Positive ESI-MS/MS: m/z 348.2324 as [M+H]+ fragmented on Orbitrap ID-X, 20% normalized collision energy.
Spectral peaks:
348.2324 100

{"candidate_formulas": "C24H29NO (+0.6 ppm), C16H30F5NO (+1.1 ppm), C11H28F3N7O2 (-1.5 ppm), C14H27F2N7O (+1.8 ppm); 9 CHNOPSFCl formulas within 5 ppm", "formula": "C24H29NO", "rdbe": "11"}
